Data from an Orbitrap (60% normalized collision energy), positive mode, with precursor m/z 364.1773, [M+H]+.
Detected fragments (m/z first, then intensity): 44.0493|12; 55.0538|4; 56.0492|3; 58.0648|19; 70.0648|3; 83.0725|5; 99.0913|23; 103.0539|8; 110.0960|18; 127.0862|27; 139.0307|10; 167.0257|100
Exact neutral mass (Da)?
363.1714
Predicted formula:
C19H26ClN3O2
What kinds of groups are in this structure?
amide; lactam; tertiary amine; benzene ring; piperidine; aryl chloride
Translate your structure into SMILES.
Cc1cc(Cl)c(C(=O)NC2CCN(C3CCN(C)C3=O)CC2)cc1C
